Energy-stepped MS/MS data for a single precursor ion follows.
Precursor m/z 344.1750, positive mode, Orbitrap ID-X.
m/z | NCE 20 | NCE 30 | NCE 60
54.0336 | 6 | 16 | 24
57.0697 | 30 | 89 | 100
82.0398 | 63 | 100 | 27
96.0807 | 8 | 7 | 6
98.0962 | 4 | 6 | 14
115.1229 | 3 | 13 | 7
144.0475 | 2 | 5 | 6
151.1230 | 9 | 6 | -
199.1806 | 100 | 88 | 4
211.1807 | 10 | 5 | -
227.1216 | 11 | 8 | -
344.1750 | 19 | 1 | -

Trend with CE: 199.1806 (C11H23N2O+) dominant early, 57.0697 (C4H9+) dominant late.
{"adduct": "[M+H]+", "fragments": "199.1806 C11H23N2O+, 115.1229 C6H15N2+, 98.0962 C6H12N+, 82.0398 C3H4N3+, 57.0697 C4H9+, 54.0336 C3H4N+", "formula": "C14H25N5O3S", "smiles": "C(=O)(NCC1CCCN(S(=O)(=O)c2cnnn2C)C1)C(C)(C)C"}
